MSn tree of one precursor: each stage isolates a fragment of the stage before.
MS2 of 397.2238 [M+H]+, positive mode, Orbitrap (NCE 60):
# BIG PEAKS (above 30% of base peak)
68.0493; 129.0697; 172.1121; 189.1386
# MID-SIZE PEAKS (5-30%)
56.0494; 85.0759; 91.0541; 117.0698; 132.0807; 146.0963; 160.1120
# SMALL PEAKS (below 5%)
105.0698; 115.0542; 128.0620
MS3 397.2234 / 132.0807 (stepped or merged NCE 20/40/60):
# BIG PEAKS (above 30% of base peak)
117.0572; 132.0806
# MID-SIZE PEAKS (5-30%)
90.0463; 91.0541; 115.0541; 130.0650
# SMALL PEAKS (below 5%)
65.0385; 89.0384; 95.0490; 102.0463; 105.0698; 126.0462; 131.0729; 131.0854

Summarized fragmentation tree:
C22H29N4O3+, minus C13H19N3O3 gives C9H10N+
{"formula": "C22H28N4O3", "smiles": "CC(C(=O)N1CCN(C(=O)c2ccco2)CC1)N1CC(N)C(c2ccccc2)C1"}
